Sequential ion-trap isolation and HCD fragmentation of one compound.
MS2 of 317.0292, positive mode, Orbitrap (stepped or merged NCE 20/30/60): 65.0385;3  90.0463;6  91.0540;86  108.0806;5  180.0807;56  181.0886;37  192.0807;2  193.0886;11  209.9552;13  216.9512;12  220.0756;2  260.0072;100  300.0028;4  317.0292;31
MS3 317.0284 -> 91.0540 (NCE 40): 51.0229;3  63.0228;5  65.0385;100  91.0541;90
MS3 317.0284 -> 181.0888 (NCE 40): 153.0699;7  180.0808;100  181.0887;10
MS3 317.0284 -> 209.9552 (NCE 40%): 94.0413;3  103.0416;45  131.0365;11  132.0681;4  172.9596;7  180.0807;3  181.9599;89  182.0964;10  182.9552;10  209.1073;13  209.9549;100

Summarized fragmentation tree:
C15H14BrN2O+ -(C8H7BrN2O)-> C7H7+
C15H14BrN2O+ -(C2H3BrNO)-> C13H11N+
C15H14BrN2O+ -(C7H9N)-> C8H5BrNO+
Adduct: [M+H]+
Formula: C15H13BrN2O
Smiles: O=C1CNC(c2ccccc2)c2cc(Br)ccc2N1
